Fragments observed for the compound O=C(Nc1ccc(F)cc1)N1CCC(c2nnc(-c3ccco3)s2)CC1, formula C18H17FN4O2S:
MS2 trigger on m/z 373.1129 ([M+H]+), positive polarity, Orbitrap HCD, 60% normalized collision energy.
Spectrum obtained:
262.0642 17 C12H12N3O2S+
219.0586 100 C11H11N2OS+
217.0430 7 C11H9N2OS+
204.0351 6 C10H8N2OS+
203.0275 9 C10H7N2OS+
192.0351 14 C9H8N2OS+
191.0273 15 C9H7N2OS+
126.0371 9
110.9898 29
110.0600 10 C6H8NO+
99.0262 5
94.0651 6 C6H8N+
93.0572 7
82.0650 11 C5H8N+
80.0493 5 C5H6N+
67.0541 10 C5H7+
